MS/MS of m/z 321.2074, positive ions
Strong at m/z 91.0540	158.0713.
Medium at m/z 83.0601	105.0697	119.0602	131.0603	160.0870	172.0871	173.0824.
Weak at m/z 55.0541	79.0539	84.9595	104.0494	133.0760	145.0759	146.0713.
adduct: [M+H]+
candidate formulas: C20H24N4 (+0.1 ppm), C16H29FO5 (+0.7 ppm), C12H28N6O2S (+2.1 ppm), C19H28O4 (+4.3 ppm), C17H30F2OS (+4.9 ppm); 9 CHNOPSFCl formulas within 5 ppm
formula: C20H24N4
smiles: Cc1nccn1-c1ncccc1CNC(c1ccccc1)C(C)C
instrument: Orbitrap ID-X
collision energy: NCE 60
